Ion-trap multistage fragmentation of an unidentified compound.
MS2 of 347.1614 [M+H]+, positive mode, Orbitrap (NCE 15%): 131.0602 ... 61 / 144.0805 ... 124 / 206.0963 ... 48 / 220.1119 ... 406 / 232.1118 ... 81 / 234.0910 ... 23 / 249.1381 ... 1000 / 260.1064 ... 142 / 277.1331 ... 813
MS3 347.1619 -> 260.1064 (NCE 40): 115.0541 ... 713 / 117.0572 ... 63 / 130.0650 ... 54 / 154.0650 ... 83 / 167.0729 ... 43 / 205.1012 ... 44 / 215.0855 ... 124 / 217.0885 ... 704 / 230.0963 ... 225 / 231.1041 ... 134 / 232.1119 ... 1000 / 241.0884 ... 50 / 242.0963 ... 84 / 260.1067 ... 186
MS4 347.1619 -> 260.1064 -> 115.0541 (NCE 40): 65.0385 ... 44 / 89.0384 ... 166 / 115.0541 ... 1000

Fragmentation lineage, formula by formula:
C19H19N6O+ -(CH5N5)-> C18H14NO+ -(C9H7NO)-> C9H7+
{"formula": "C19H18N6O", "smiles": "O=C(NCCc1c[nH]c2ccccc12)C(c1ccccc1)n1cnnn1", "name": "EiM08-18158"}
